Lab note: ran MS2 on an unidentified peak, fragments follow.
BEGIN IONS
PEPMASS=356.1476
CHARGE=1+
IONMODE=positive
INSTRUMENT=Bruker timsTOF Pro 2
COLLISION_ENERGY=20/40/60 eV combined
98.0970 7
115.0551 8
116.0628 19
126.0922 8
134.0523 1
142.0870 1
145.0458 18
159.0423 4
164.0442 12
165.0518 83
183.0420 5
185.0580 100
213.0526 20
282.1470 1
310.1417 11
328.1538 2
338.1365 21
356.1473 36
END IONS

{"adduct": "[M+H]+", "formula": "C18H20F3NO3", "smiles": "CC1CC(C(=O)O)CN(C(=O)C2(c3cccc(C(F)(F)F)c3)CC2)C1", "name": "5-methyl-1-{1-[3-(trifluoromethyl)phenyl]cyclopropanecarbonyl}piperidine-3-carboxylic acid"}
